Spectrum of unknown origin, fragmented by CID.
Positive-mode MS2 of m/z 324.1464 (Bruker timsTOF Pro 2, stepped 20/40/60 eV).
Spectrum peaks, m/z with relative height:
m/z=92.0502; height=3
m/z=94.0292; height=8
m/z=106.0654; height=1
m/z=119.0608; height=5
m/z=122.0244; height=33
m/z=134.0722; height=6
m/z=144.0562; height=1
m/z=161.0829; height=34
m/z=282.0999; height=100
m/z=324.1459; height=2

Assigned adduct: [M+H]+. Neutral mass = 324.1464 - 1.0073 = 323.1391 Da.
Taking C17H17N5O2 from the 34 candidates at 10 ppm (+2.8 ppm error, RDBE 12).
Diagnostic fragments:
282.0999 C14H12N5O2+, loss of propene (C3H6)
161.0829 C8H9N4+, loss of C9H9NO2
122.0244 C6H4NO2+, loss of C11H14N4
119.0608 C7H7N2+, loss of C10H11N3O2
94.0292 C5H4NO+, loss of C12H14N4O
Fragment-to-structure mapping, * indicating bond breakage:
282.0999 *Oc1ccc(C(=O)Nc2cccc(-c3nnc[nH]3)c2)cn1
161.0829 *Nc1cccc(-c2nnc[nH]2)c1
122.0244 *Oc1ccc(C(*)=O)cn1
94.0292 *Oc1ccc(*)cn1
In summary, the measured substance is CC(C)Oc1ccc(C(=O)Nc2cccc(-c3nnc[nH]3)c2)cn1, of composition C17H17N5O2.
